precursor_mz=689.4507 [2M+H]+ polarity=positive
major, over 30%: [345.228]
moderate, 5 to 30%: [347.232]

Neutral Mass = 344.2212
Formula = C19H28N4O2
Fragments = 345.228 C19H29N4O2+
Rdbe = 8
Instrument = Bruker timsTOF Pro 2
Collision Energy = 20 eV
Ccs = 267.8
